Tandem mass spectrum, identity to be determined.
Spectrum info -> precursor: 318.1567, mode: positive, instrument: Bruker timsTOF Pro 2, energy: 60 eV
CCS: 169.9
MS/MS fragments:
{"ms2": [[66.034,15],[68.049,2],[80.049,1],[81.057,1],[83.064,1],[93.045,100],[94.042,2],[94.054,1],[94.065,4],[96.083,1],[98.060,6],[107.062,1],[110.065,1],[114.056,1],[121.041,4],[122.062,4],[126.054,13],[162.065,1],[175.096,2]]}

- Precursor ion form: [M+H]+
- Molecular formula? C15H19N5O3
- Best-matching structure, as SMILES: CNC(=O)C1CC(=O)N(C2CN(C(=O)c3cnc(C)cn3)C2)C1
